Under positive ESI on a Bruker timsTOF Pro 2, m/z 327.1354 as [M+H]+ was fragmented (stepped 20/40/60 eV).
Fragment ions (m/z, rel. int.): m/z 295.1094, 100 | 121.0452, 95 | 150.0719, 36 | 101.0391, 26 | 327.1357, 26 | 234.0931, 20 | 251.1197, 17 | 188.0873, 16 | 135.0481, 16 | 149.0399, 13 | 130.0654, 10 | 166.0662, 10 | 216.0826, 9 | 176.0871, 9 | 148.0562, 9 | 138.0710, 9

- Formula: C18H18N2O4
- Structure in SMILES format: Cc1ccn(CC(=O)N2CCc3ccccc3C2C(=O)O)c(=O)c1
